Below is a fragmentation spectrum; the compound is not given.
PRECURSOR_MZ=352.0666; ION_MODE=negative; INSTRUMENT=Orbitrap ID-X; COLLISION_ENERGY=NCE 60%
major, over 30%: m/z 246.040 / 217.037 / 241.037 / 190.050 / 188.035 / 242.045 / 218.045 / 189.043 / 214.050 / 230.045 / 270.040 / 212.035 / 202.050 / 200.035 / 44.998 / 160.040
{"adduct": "[M+HCOO]-", "precursor_ion": "C15H14NO9-", "formula": "C14H13NO7", "smiles": "O=C1NC2C(=CC(O)C(O)C2O)c2cc3c(c(O)c21)OCO3", "name": "Narciclasine"}
